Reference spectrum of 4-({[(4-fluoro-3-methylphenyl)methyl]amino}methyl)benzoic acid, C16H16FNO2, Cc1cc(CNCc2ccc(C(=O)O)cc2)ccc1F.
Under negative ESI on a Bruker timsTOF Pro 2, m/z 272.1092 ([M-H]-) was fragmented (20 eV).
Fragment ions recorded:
strong (>30%): 123.0618 [C8H8F-] 228.1197 [C15H15FN-] 272.1097 [C16H15FNO2-]
weak (<5%): 109.0458 [C7H6F-]
